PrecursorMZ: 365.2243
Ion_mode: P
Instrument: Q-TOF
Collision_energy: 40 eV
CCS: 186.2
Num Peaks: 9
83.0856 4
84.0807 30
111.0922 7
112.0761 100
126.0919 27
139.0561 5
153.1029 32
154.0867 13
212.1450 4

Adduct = [M+H]+
Formula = C20H29FN2O3
Smiles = CC(=O)N1CCCC(C(=O)NC(COc2ccccc2F)C(C)(C)C)C1
